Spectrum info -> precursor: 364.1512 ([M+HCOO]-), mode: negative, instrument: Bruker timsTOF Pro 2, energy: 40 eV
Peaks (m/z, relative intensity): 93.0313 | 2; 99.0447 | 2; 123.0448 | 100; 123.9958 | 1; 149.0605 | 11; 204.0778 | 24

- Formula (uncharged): C16H21N3O4
- Give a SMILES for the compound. OCc1cccc(OCc2cn(CC3(O)CCCOC3)nn2)c1
